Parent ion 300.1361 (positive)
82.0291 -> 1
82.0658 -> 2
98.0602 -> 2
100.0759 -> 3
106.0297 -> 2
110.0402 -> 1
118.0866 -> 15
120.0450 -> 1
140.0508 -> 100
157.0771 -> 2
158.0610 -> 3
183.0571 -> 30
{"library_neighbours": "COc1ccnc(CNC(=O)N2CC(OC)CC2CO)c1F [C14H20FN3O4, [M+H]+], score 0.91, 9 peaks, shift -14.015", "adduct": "[M+H]+", "candidate_formulas": "C13H18FN3O4 (+2.3 ppm), C9H17N9OS (+3.8 ppm), C13H21N3O3S (-5.1 ppm), C14H19F2N3S (+6.8 ppm), C21H17NO (-7.3 ppm); 30 CHNOPSFCl formulas within 10 ppm", "formula": "C13H18FN3O4", "fragments": "183.0571 C8H8FN2O2+, 140.0508 C7H7FNO+, 118.0866 C5H12NO2+, 100.0759 C5H10NO+", "smiles": "c1(F)c(OC)ccnc1CNC(=O)N1CC(O)CC1CO", "instrument": "Bruker timsTOF Pro 2", "collision_energy": "40 eV", "ccs": "165.8"}
